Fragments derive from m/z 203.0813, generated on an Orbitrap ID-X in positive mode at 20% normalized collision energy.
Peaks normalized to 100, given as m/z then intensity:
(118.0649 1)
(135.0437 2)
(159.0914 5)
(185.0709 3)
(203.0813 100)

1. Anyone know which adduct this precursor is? [M+H]+
2. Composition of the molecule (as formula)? C11H10N2O2
3. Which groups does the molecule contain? carboxylic acid; benzene ring; pyrazole
4. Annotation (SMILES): OC(=O)c1cccc(-n2ccc(C)n2)c1
